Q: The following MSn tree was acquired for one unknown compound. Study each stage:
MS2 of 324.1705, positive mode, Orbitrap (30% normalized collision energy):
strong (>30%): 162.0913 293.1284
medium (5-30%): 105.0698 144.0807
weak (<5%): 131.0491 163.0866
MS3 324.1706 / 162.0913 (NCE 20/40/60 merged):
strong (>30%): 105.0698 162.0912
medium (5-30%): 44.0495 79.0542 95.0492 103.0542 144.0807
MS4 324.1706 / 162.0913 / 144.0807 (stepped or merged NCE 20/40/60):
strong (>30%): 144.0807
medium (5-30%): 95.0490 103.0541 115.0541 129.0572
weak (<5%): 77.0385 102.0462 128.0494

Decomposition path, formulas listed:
C19H22N3O2+, minus C9H10N2O gives C10H12NO+, minus H2O gives C10H10N+
1. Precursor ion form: [M+H]+
2. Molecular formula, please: C19H21N3O2
3. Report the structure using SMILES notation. c1(NC(=O)c2ccccc2CCNC)ccc2c(c1)CCC(=O)N2
